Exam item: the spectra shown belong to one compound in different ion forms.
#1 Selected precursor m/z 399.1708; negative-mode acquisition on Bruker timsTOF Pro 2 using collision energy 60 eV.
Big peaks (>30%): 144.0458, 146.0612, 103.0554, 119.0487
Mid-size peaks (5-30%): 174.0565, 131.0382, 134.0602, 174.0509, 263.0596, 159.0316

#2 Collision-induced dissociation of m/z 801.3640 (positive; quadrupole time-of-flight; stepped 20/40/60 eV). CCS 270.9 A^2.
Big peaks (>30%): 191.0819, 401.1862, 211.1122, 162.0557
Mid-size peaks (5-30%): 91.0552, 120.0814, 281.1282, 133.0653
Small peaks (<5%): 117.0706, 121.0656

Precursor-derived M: 400.1781 from 399.1708 as [M-H]-, 400.1784 from 801.3640 as [2M+H]+.
{"formula": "C25H24N2O3", "fragments": "from the [2M+H]+ precursor, 401.1862 C25H25N2O3+; 211.1122 C15H15O+; 191.0819 C10H11N2O2+; 162.0557 C9H8NO2+; 91.0552 C7H7+", "smiles": "CC(NC(=O)C1CNC(=O)c2ccccc21)c1cccc(OCc2ccccc2)c1"}
